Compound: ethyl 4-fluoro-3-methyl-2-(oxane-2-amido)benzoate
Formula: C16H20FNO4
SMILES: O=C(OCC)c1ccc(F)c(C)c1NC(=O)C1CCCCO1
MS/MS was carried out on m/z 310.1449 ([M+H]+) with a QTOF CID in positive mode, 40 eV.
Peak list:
98.061 | 236 [C5H8NO+]; 133.067 | 55; 135.081 | 91; 151.085 | 293; 211.110 | 45; 214.133 | 810; 218.109 | 127; 238.136 | 37; 240.152 | 999
